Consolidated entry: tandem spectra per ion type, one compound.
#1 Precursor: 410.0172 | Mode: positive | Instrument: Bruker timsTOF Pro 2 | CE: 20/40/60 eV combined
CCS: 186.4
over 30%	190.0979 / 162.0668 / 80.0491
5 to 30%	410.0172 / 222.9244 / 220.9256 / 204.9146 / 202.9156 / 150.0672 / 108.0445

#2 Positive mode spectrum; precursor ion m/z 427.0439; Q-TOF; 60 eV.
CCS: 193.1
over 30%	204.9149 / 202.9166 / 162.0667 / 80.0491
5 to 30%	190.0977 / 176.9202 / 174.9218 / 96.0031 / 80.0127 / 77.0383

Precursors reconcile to 409.0099 from 410.0172 as [M+H]+; 409.0101 from 427.0439 as [M+NH4]+.
Formula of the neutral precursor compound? C16H16BrN3O3S
Fragment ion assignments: from the [M+H]+ precursor, 220.9256 C6H6BrO2S+, 202.9156 C6H4BrOS+, 190.0979 C10H12N3O+, 162.0668 C8H8N3O+, 80.0491 C5H6N+
Inferred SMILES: CC(C)(c1noc(C2(C#N)CCC2)n1)S(=O)(=O)c1ccc(Br)cc1
